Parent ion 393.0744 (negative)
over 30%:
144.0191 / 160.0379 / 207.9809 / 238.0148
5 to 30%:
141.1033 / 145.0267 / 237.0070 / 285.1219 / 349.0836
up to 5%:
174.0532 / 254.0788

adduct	[M-H]-
candidate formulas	C21H10N6O3 (+0.6 ppm), C15H17F3N2O5S (+1.6 ppm), C18H20Cl2N4S (+7.9 ppm), C19H20Cl2N2O3 (-8.7 ppm), C14H17ClF2N4O5 (-9.8 ppm); 211 CHNOPSFCl formulas within 10 ppm
formula	C15H17F3N2O5S
groups	carboxylic acid, amide, sulfonamide, benzene ring, trifluoromethyl
smiles	S(=O)(=O)(c1ccc(C(=O)O)c(C(F)(F)F)c1)N(C)C1(C(N)=O)CCCC1
instrument	Bruker timsTOF Pro 2
collision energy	40 eV
ccs	184.1
